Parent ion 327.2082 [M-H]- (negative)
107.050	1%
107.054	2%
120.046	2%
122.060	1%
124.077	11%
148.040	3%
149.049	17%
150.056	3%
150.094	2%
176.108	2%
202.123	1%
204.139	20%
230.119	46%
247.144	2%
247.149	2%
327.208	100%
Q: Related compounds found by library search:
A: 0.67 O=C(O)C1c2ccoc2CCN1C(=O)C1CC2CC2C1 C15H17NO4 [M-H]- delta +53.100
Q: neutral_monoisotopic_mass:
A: 328.2151
Q: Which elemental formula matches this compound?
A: C20H28N2O2
Q: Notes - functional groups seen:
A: amide
Q: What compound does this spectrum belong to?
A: (1R,2S)-N1,N2-bis(cyclohex-2-en-1-yl)cyclohex-4-ene-1,2-dicarboxamide
Q: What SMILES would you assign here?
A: C1(NC(=O)C2CC=CCC2C(=O)NC2C=CCCC2)C=CCCC1
Q: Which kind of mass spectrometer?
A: Bruker timsTOF Pro 2
Q: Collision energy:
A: 20/40/60 eV combined
Q: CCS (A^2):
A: 184.1
